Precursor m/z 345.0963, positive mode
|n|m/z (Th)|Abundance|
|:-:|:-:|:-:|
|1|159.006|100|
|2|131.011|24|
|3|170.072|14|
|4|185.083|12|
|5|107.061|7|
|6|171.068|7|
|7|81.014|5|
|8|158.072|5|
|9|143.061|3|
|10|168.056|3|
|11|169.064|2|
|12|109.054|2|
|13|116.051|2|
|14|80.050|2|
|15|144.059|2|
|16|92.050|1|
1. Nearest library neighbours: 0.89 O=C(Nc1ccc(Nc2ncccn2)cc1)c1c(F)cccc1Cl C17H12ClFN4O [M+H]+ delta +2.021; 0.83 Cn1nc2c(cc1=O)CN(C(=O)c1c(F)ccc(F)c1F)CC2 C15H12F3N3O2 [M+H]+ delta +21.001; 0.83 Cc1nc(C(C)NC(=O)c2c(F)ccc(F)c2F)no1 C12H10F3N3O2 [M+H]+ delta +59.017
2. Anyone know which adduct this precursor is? [M+H]+
3. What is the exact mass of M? 344.0885
4. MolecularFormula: C17H11F3N4O
5. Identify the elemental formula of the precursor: C17H12F3N4O+
6. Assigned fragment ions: 159.006 C7H2F3O+, 131.011 C6H2F3+
7. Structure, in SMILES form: O=C(Nc1ccc(Nc2ncccn2)cc1)c1c(F)cc(F)cc1F
8. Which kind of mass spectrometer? Bruker timsTOF Pro 2
9. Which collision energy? 60 eV
10. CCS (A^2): 183.9
